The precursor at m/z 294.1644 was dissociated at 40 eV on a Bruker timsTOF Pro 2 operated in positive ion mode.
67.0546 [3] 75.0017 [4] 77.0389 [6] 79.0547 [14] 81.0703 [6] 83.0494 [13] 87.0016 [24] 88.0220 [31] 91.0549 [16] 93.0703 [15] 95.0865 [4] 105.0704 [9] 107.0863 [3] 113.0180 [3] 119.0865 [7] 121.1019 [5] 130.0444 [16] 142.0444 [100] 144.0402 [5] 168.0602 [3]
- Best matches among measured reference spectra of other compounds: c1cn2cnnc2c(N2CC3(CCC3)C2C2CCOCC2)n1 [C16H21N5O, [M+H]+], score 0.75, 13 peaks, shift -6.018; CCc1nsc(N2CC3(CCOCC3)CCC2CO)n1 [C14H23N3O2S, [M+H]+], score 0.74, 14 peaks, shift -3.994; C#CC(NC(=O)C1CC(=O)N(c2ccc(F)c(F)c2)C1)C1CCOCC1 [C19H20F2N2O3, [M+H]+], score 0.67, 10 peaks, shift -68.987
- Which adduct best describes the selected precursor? [M+H]+
- Which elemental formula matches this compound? C15H23N3OS
- Precursor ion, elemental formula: C15H24N3OS+
- Fragment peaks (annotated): 142.0444 C5H8N3S+, 130.0444 C4H8N3S+, 105.0704 C8H9+, 93.0703 C7H9+, 91.0549 C7H7+, 87.0016 C2H3N2S+, 83.0494 C5H7O+, 79.0547 C6H7+
- Which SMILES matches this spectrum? CCc1nsc(N2CC3(CCC3)C2C2CCOCC2)n1
